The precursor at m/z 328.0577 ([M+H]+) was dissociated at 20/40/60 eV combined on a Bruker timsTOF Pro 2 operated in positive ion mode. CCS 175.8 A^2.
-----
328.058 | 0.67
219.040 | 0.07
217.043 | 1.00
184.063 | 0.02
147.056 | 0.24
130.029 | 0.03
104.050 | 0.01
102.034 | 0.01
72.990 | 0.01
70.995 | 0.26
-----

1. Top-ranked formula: C16H13N3OS2
2. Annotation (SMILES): NC(=O)c1ccc(-c2nc(CSc3ccccn3)cs2)cc1
